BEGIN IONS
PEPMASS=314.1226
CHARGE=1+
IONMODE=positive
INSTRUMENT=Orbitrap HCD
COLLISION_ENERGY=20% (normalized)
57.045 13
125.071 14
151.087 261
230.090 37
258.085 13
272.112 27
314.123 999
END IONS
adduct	[M+H]+
formula	C13H14F3N5O
smiles	Cc1nnc(C2CCCN(c3nccc(C(F)(F)F)n3)C2)o1
